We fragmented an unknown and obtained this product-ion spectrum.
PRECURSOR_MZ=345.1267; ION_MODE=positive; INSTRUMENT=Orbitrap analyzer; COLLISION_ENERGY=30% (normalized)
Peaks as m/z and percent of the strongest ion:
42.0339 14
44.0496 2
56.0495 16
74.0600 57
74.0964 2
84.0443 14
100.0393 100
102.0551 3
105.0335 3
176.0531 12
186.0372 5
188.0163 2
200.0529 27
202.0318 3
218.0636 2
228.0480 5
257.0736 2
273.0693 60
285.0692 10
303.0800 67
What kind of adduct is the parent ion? [M+H]+
What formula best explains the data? C18H20N2O3S
What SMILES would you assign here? c1c(-c2cccs2)cccc1N1C(=O)C(COC(C)C)N(C)C1=O
